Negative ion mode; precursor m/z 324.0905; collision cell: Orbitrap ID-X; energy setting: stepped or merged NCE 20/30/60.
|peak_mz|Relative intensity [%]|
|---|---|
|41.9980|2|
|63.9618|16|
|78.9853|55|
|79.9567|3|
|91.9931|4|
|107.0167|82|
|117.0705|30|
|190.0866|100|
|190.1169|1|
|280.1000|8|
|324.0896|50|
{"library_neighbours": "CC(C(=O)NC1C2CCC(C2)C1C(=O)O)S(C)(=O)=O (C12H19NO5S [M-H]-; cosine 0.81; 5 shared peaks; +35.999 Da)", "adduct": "[M-H]-", "neutral_mass": "325.0984", "formula": "C15H19NO5S", "smiles": "CC(C(=O)N1CC(C(=O)O)C(c2ccccc2)C1)S(C)(=O)=O"}
